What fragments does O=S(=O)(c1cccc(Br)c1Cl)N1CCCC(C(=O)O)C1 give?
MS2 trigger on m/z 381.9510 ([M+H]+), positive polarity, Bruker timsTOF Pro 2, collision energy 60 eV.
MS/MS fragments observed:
**strong (>30%)** 109.9939	188.9120	188.9169	189.9157	190.9117	218.9119
CCS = 164.3
